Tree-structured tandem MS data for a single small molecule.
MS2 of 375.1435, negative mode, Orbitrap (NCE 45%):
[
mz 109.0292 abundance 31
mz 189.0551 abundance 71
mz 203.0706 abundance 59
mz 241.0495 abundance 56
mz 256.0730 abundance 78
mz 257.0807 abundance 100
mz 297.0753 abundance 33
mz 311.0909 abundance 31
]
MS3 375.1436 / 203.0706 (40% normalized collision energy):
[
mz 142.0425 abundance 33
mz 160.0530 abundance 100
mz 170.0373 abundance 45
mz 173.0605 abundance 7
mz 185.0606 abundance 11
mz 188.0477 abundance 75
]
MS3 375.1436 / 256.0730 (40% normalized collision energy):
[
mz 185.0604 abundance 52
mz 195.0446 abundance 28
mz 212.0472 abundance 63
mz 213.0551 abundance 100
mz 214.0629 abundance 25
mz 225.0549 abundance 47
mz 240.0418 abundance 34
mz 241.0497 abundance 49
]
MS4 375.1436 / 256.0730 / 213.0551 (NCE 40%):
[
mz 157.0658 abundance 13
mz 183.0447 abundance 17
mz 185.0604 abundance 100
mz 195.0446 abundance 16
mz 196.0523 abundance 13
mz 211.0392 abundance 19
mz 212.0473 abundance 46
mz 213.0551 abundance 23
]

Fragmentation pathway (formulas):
C20H23O7-, minus C8H12O4 gives C12H11O3-
C20H23O7-, minus C5H11O3 gives C15H12O4-, minus C2H3O gives C13H9O3-
ADDUCT	[M-H]-
FORMULA	C20H24O7
CLASS	Lignans, neolignans and related compounds > Aryltetralin lignans > 9,9p-dihydroxyaryltetralin lignans
NAME	Cycloolivil
SMILES	COc1cc(C2c3cc(O)c(OC)cc3CC(O)(CO)C2CO)ccc1O
